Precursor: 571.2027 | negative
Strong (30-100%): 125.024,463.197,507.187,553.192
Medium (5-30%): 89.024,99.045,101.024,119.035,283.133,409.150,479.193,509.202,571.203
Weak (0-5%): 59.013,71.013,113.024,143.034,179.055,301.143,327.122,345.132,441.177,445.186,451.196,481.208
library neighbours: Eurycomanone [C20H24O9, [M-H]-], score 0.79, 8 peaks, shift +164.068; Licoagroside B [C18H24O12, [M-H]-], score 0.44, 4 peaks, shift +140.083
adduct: [M-H]-
candidate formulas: C26H36O14 (-0.9 ppm), C18H37ClF4N8O2S2 (-1.0 ppm), C15H38ClFN10O6S2 (+1.7 ppm), C21H40Cl2F2N2O9 (+3.6 ppm); 314 CHNOPSFCl formulas within 5 ppm
formula: C26H36O14
rdbe: 9
np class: Terpenoids; Triterpenoids
smiles: C=C1C(O)C2(O)OCC34C(CC5C(C)=CC(OC6OC(CO)C(O)C(O)C6O)C(O)C5(C)C23)OC(=O)C(O)C14O
name: Eurycomanol 2-O-
instrument: Orbitrap ID-X
collision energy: NCE 20%
